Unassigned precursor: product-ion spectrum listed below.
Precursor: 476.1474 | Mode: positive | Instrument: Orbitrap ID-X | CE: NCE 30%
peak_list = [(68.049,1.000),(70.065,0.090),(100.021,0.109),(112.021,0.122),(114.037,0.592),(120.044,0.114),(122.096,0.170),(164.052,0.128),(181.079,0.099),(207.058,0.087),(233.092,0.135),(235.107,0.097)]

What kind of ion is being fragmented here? [M+H]+
MONOISOTOPIC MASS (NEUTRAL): 475.1413
Best-matching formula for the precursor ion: C22H26N3O7S+
What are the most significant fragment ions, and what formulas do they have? 122.096 C8H12N+; 114.037 C5H8NS+; 68.049 C4H6N+
Deduce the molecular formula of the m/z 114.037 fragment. C5H8NS+
Determine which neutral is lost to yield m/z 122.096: C14H14N2O7S
Indicative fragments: 70.065 = pyrrolinium (proline/pyrrolidine immonium)
What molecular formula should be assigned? C22H25N3O7S
What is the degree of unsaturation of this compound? 12
What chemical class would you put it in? Organoheterocyclic compounds > Lactams > Beta lactams
Which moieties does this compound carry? carboxylic acid; amide; lactam; alcohol; secondary amine; thioether; benzene ring
Deduced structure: CC(O)C1C(=O)N2C(C(=O)O)=C(SC3CNC(C(=O)Nc4cccc(C(=O)O)c4)C3)C(C)C12
Best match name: Ertapenem
